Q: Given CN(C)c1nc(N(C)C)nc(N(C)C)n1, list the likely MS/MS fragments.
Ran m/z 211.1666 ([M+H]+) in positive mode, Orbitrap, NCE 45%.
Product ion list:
-----
* [71.0602,100%]
* [96.0554,78%]
* [168.1242,5%]
* [181.1194,3%]
* [209.1507,4%]
* [211.1664,56%]
-----
